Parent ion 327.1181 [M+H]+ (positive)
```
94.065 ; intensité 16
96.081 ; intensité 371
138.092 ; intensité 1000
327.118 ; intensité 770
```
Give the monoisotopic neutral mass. 326.1100. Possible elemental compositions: C15H19FN2O3S (+2.4 ppm), C18H15F5 (+4.4 ppm), C15H14N6O3 (-5.9 ppm), C8H16F2N8O2S (+7.1 ppm), C7H18ClF3N6O3 (+8.3 ppm); 65 CHNOPSFCl formulas within 10 ppm. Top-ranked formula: C15H19FN2O3S. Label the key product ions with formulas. 138.092 C8H12NO+; 96.081 C6H10N+. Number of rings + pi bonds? 7. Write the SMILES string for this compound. Cc1cc(S(=O)(=O)NCc2ncc(C(C)(C)C)o2)ccc1F. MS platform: Bruker timsTOF Pro 2. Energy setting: 20 eV. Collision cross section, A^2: 180.8.
